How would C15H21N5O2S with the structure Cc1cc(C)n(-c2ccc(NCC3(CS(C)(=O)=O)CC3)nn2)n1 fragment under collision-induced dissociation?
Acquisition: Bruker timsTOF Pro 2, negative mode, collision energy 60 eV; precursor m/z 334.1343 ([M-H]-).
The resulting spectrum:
63.9632 59
78.9868 100
95.0618 25
188.0939 5
242.1060 5
